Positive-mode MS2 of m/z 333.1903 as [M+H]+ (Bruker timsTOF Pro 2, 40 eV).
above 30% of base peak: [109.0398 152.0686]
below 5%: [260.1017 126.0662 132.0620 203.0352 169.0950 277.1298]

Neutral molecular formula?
C15H23F3N4O
Write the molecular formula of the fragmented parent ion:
C15H24F3N4O+
What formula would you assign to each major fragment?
260.1017 C11H13F3N3O+, 152.0686 C6H9F3N+, 109.0398 C5H5N2O+
What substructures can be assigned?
amide; primary amine; piperidine; pyrazole; trifluoromethyl
Structure, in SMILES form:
Cc1cc(C(=O)N2CC(N)CCC2C(F)(F)F)nn1C(C)(C)C
